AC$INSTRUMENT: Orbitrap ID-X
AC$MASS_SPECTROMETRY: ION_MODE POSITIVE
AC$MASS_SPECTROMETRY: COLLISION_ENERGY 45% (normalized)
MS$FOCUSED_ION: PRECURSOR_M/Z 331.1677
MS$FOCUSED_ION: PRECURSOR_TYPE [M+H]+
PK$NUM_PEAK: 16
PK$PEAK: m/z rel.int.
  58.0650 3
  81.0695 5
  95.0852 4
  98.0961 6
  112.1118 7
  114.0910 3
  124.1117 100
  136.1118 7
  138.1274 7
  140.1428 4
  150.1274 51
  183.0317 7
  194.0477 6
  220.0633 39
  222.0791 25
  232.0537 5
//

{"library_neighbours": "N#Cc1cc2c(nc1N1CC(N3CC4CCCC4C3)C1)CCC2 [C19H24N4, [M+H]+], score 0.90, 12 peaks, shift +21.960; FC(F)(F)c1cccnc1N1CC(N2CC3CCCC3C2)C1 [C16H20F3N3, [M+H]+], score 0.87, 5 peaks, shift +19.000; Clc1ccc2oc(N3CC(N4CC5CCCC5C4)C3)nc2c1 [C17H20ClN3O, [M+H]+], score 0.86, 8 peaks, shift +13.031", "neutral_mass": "330.1611", "formula": "C18H23ClN4", "fragments": "220.0633 C11H11ClN3+, 150.1274 C10H16N+, 124.1117 C8H14N+", "smiles": "Cc1nc(N2CC(N3CC4CCCC4C3)C2)c(C#N)c(C)c1Cl"}
